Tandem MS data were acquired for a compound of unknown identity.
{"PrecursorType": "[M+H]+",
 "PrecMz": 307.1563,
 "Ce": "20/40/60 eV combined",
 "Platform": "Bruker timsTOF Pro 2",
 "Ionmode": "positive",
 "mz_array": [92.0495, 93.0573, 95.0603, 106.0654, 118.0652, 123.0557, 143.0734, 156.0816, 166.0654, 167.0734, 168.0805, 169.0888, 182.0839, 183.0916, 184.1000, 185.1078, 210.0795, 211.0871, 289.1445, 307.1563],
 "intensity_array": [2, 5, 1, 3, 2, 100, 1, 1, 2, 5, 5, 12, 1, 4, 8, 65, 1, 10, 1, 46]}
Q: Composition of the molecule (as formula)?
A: C18H18N4O
Q: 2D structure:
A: Cc1[nH]nc(C(=O)Nc2ccc(Cc3ccncc3)cc2)c1C
